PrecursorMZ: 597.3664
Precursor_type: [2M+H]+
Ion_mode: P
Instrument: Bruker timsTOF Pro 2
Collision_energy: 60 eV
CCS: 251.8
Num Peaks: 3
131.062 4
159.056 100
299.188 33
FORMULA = C17H22N4O
FRAGMENTS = 299.188 C17H23N4O+; 159.056 C9H7N2O+; 131.062 C8H7N2+
SMILES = C1CCCN2CCN(C(=O)c3ccc4c(c3)ncn4C)CC12
